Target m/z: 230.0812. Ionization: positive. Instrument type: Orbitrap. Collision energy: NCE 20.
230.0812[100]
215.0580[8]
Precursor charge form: [M+H]+. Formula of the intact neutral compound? C13H11NO3. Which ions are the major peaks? 215.0580 C12H9NO3+. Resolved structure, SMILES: COc1ccc(C(=O)O)cc1-c1ccccn1. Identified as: 4-methoxy-3-(pyridin-2-yl)benzoic acid.
